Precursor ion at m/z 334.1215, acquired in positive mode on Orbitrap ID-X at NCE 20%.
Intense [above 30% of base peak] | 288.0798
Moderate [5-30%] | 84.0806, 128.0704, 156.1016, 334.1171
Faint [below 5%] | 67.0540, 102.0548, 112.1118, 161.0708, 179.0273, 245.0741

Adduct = [M+H]+
Formula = C16H19N3O3S
Groups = carbamate; benzene ring; piperidine; pyrimidine
Smiles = CCOC(=O)N1CCC(n2c(=S)[nH]c3ccccc3c2=O)CC1
